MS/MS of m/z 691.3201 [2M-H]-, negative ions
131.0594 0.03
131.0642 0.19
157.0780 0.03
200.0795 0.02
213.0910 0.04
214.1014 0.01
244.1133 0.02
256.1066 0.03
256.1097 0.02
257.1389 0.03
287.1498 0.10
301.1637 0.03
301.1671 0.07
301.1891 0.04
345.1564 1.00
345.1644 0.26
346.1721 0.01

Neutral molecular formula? C17H22N4O4
Which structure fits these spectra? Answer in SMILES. n1[nH]c2ccc(C)cc2c1C(=O)N1CCOC(CN(C)CC(=O)O)C1
Which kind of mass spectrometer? Bruker timsTOF Pro 2
Energy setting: 20/40/60 eV combined
Collision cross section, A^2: 244.3
